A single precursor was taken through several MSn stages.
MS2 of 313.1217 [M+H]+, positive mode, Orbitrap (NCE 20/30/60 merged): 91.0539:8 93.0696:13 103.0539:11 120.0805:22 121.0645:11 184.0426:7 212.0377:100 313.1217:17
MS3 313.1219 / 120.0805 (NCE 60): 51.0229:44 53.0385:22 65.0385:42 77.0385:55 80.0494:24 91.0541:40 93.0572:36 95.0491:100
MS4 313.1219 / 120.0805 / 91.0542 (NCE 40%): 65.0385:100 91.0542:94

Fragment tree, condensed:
C14H21N2O4S+, minus C6H11NO4S gives C8H10N+, minus CH3N gives C7H7+
formula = C14H20N2O4S
smiles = Cc1cc(S(N)(=O)=O)cc(C(=O)NCC2CCCO2)c1C
